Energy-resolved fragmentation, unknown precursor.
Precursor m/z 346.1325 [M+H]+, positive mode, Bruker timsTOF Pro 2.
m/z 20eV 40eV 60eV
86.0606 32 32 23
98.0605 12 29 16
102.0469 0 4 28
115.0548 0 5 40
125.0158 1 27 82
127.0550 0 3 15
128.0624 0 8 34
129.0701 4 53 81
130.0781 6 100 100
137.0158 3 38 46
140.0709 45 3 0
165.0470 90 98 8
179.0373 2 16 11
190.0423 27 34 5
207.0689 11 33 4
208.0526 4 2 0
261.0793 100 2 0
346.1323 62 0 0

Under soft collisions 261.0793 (C14H14ClN2O+) leads; under hard collisions 130.0781 (C10H10+) leads.
1. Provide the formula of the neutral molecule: C18H20ClN3O2
2. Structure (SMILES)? O=C1CCCN1CCc1nc(C2(c3cccc(Cl)c3)CCC2)no1
3. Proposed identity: 1-(2-{3-[1-(3-chlorophenyl)cyclobutyl]-1,2,4-oxadiazol-5-yl}ethyl)pyrrolidin-2-one
